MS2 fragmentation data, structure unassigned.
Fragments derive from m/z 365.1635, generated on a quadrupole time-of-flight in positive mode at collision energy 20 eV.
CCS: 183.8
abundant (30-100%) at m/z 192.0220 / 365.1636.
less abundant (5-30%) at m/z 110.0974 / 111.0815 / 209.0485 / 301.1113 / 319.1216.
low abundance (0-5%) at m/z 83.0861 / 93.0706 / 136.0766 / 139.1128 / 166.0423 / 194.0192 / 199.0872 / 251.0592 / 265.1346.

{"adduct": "[M+H]+", "neutral_mass": "364.1554", "precursor_ion": "C19H26ClN2O3+", "formula": "C19H25ClN2O3", "rdbe": "8", "groups": "amide; alcohol; benzene ring; indole; aryl chloride", "smiles": "Clc1c(C(=O)NC2(CO)CC(OCC)C2(C)C)n(C)c2ccccc12"}
